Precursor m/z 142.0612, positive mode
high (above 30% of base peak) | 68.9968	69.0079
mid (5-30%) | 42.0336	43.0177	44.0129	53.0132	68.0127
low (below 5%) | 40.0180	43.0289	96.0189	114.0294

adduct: [M+H]+
neutral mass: 141.0538
candidate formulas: C5H7N3O2 (+0.7 ppm)
formula: C5H7N3O2
smiles: CCn1nncc1C(=O)O
name: 1-ETHYL-1H-1,2,3-TRIAZOLE-5-CARBOXYLIC ACID
instrument: Orbitrap ID-X
collision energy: NCE 60
